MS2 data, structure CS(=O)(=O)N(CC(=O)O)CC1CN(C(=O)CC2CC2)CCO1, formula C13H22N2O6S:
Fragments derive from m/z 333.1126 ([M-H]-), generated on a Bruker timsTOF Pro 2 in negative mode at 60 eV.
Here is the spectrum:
- s [above 30% of base peak]: 78.9853 63.9620
- m [5-30%]: 173.0931 93.9963 140.0715 99.0448 108.0127 92.9885 74.0240
- w [below 5%]: 81.0340 193.0661 86.0241
CCS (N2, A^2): 173.2
